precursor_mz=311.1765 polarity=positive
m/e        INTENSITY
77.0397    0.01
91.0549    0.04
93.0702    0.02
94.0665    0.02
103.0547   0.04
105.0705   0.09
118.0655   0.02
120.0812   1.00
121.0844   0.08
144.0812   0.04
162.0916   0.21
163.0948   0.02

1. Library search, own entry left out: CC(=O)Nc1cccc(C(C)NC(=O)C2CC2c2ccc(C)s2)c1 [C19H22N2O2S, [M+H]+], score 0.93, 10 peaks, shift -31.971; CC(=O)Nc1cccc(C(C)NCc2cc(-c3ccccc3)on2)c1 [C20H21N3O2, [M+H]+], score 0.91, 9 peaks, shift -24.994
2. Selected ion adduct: [M+H]+
3. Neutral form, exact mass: 310.1681
4. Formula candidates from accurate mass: C19H22N2O2 (+3.5 ppm), C9H20F2N8O2 (+4.8 ppm), C11H26N4O4S (+5.6 ppm), C12H19FN8O (+8.5 ppm); 25 CHNOPSFCl formulas within 10 ppm
5. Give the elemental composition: C19H22N2O2
6. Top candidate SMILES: CC(=O)Nc1cccc(C(C)NC(=O)CCc2ccccc2)c1
7. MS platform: Bruker timsTOF Pro 2
8. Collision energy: 40 eV
9. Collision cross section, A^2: 173.1
